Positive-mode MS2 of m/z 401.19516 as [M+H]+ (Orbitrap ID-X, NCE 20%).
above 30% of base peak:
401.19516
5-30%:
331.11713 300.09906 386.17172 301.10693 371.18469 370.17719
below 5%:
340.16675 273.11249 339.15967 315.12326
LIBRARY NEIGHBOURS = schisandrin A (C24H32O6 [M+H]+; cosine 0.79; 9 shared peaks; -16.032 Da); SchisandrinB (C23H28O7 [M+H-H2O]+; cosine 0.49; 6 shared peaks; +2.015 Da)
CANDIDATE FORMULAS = C17H29FN6S2 (-0.1 ppm), C23H28O6 (-1.8 ppm), C16H25FN6O5 (+2.1 ppm), C14H22F2N10O2 (-4.1 ppm); 51 CHNOPSFCl formulas within 5 ppm
FORMULA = C23H28O6
NEUTRAL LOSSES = CH3 (a methyl radical) to 386.17172, CH2O (formaldehyde) to 371.18469
CLASS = Phenylpropanoids and polyketides > Tannins > Hydrolyzable tannins
NP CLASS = Shikimates and Phenylpropanoids; Lignans
SMILES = COc1cc2c(c(OC)c1OC)-c1c(cc3c(c1OC)OCO3)CC(C)C(C)C2
NAME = Schisandrin B
